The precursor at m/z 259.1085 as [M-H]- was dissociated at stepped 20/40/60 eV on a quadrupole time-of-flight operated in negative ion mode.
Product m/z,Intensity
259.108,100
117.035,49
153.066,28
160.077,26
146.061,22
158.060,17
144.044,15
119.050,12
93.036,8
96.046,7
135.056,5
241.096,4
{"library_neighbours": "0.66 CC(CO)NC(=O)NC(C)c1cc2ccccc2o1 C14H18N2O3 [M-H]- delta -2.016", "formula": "C14H16N2O3", "fragments": "160.077 C10H10NO-, 158.060 C10H8NO-, 146.061 C9H8NO-, 144.044 C9H6NO-, 117.035 C8H5O-", "smiles": "O=C(NCc1cc2ccccc2o1)C1CC(O)CN1", "name": "N-[(1-benzofuran-2-yl)methyl]-4-hydroxypyrrolidine-2-carboxamide"}
